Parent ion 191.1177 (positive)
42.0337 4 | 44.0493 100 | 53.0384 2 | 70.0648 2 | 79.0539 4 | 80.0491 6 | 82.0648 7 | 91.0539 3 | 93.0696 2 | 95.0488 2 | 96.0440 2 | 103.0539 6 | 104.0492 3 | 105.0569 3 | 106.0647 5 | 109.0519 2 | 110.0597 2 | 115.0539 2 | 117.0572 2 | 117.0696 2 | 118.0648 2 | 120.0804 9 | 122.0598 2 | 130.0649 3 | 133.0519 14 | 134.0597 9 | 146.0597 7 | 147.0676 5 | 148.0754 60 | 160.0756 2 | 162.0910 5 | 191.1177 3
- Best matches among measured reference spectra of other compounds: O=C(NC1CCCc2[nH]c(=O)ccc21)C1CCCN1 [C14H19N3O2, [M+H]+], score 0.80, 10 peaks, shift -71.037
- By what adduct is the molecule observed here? [M+H]+
- Neutral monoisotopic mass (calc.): 190.1106
- Determine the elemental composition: C11H14N2O
- What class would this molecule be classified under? Lupin alkaloids / Cytisine and derivatives
- Name: Cytisine
- Give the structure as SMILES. c12cccc(=O)n1CC1CNCC2C1
- Family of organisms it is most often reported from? Fabaceae
- Instrument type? Orbitrap ID-X
- Energy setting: NCE 60
